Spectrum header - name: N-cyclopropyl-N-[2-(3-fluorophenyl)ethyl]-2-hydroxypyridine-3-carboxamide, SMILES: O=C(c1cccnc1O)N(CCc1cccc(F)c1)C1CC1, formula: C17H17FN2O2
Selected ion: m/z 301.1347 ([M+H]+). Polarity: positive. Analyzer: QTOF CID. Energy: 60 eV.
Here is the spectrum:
94.0297  100.0
122.0249  87.7 (C6H4NO2+)
103.0552  73.8
123.0617  27.2 (C8H8F+)
77.0396  24.4
112.0401  3.4
